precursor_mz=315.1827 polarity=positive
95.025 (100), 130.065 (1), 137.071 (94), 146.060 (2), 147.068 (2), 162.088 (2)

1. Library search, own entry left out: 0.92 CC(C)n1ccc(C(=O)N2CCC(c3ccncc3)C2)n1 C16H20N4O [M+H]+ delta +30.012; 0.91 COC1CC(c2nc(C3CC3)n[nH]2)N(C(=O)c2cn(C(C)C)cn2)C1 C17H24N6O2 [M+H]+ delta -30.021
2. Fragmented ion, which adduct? [M+H]+
3. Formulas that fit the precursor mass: C10H22N10S (+1.5 ppm), C15H27N2O3P (-1.6 ppm), C17H22N4O2 (+3.7 ppm), C12H22F4N4O (+7.8 ppm); 26 CHNOPSFCl formulas within 10 ppm
4. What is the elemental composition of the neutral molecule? C17H22N4O2
5. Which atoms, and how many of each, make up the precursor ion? C17H23N4O2+
6. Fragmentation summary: 137.071 C7H9N2O+; 95.025 C4H3N2O+
7. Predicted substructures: amide, methoxy, pyridine, pyrrolidine, pyrazole
8. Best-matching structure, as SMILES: CCCn1cc(C(=O)N2CCC(c3cccnc3OC)C2)cn1
9. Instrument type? Bruker timsTOF Pro 2
10. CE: 40 eV
11. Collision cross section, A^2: 180.0
